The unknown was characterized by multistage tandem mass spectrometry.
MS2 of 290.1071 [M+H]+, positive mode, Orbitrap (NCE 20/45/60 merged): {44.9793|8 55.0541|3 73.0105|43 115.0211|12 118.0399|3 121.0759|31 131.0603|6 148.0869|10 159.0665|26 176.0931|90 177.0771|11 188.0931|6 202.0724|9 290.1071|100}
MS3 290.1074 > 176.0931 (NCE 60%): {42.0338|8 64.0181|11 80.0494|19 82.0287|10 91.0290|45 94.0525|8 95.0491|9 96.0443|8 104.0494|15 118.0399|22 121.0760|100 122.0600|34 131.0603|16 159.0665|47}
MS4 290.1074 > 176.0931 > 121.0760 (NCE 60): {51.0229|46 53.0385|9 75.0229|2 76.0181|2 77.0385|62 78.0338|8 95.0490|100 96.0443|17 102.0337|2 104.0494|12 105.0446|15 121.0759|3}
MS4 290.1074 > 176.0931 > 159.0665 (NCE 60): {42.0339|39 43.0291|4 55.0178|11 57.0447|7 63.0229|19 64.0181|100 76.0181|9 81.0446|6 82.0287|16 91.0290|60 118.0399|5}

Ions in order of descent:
C13H16N5OS+ -(C5H6OS)-> C8H10N5+ -(CHN3)-> C7H9N2+
C13H16N5OS+ -(C5H6OS)-> C8H10N5+ -(H3N)-> C8H7N4+
FORMULA: C13H15N5OS
SMILES: Cc1nc(-c2ccnc(NC(=O)CC3CSC3)c2)n[nH]1
